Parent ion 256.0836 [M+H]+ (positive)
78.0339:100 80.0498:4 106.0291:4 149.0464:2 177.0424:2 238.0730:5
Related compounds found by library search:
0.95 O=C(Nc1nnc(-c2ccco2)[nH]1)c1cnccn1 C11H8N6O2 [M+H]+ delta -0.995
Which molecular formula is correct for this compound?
C12H9N5O2
Annotated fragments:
238.0730 C12H8N5O+; 106.0291 C6H4NO+; 80.0498 C5H6N+; 78.0339 C5H4N+
Structure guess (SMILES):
O=C(Nc1nnc(-c2ccco2)[nH]1)c1ccccn1
Instrument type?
Bruker timsTOF Pro 2
CE:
40 eV
CCS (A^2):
153.1
